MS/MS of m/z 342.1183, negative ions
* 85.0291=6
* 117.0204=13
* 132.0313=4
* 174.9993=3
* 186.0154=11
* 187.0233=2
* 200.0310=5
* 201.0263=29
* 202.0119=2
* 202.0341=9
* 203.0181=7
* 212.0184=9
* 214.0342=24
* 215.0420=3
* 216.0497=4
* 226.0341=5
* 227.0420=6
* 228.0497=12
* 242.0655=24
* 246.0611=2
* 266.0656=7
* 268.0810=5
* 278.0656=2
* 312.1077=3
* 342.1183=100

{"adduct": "[M-H]-", "neutral_mass": "343.1256", "candidate_formulas": "C14H16F3N5O2 (-0.1 ppm), C9H17ClF3N9 (+2.4 ppm), C18H24Cl2FN (-4.1 ppm); 31 CHNOPSFCl formulas within 5 ppm", "formula": "C14H16F3N5O2", "fragments": "266.0656 C11H7F3N5-, 242.0655 C9H7F3N5-, 228.0497 C8H5F3N5-, 214.0342 C7H3F3N5-, 212.0184 C7HF3N5-, 202.0341 C6H3F3N5-, 117.0204 C5HN4-, 85.0291 C4H5O2-", "smiles": "FC(F)(F)c1nc(N2CCOC3(CCCOC3)C2)c2[nH]cnc2n1", "instrument": "Orbitrap ID-X", "collision_energy": "merged NCE 20/60"}
